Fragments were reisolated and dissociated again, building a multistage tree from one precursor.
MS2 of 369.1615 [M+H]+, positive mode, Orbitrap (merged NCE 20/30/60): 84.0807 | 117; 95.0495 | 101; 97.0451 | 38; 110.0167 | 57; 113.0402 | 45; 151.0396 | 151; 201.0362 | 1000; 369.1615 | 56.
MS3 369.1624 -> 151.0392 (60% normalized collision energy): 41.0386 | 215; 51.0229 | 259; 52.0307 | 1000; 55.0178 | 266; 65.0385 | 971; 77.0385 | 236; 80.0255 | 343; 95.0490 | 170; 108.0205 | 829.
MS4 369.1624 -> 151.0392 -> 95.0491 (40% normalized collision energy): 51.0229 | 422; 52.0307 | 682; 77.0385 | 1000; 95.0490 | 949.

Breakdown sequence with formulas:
C18H23F2N2O4+ -(C10H16F2N2O)-> C8H7O3+ -(C2O2)-> C6H7O+
Deduce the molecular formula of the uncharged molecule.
C18H22F2N2O4
Please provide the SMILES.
COc1ccc(C(=O)N2CCC(NC(=O)C3CC3)CC2)cc1OC(F)F
